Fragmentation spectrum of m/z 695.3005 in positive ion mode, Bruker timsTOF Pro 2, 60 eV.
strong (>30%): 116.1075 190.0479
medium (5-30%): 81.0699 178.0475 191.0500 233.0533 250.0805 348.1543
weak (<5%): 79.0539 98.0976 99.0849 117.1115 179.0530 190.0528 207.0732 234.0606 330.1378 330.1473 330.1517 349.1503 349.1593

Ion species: [2M+H]+. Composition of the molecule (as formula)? C15H20F3N3O3. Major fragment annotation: 190.0479 C8H7F3NO+; 178.0475 C7H7F3NO+; 116.1075 C6H14NO+. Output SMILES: O=C(NCc1ccc(OCC(F)(F)F)nc1)NC1CCC(CO)C1.
